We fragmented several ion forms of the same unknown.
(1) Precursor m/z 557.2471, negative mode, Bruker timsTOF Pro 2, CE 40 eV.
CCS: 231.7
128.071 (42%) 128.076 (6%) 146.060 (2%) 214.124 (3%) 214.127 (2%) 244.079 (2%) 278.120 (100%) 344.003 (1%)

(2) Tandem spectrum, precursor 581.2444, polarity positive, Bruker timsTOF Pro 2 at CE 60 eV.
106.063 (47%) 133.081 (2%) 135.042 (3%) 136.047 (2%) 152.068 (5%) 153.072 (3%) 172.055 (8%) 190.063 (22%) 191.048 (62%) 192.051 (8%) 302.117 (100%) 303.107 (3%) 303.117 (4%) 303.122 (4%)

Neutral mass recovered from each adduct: 279.1272 from 557.2471 as [2M-H]-, 279.1276 from 581.2444 as [2M+Na]+.
formula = C15H18FNO3
fragments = from the [2M-H]- precursor, 278.120 C15H17FNO3-, 214.124 C14H16NO-, 128.071 C6H10NO2-
smiles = O=C(CCc1ccccc1F)NC1(C(=O)O)CCCC1
